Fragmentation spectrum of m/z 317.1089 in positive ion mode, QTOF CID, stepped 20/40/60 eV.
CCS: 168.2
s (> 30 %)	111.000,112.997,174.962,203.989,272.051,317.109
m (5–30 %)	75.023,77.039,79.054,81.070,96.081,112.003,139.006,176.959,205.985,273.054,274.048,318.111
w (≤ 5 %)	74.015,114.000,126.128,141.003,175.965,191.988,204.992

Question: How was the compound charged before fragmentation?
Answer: [M+H]+
Question: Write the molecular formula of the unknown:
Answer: C14H21ClN2O2S
Question: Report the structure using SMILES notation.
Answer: C1CCC(CNS(=O)(=O)c2ccccc2Cl)(N(C)C)C1
